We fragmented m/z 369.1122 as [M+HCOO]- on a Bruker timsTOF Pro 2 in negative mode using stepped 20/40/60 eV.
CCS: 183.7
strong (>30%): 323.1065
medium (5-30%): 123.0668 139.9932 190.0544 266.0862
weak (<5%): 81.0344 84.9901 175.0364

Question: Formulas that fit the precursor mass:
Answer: C15H20N2O4S (-1.2 ppm), C16H13FN6O (+1.6 ppm), C18H19F3S (-6.0 ppm), C12H22Cl2N4O2 (+6.2 ppm), C11H19F2N4O3P (-7.1 ppm); 62 CHNOPSFCl formulas within 10 ppm
Question: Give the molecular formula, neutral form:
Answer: C15H20N2O4S
Question: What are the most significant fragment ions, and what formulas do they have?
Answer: 323.1065 C15H19N2O4S-; 266.0862 C13H16NO3S-; 139.9932 C6H4O2S-
Question: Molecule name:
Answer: 4-[(3-cyclopropylmorpholin-4-yl)sulfonyl]-N-methylbenzamide
Question: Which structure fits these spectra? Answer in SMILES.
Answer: CNC(=O)c1ccc(S(=O)(=O)N2CCOCC2C2CC2)cc1
